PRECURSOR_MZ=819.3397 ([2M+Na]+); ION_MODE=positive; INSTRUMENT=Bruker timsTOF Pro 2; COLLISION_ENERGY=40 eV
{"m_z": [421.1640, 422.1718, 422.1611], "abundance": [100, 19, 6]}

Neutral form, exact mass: 398.1754. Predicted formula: C21H23FN4O3.
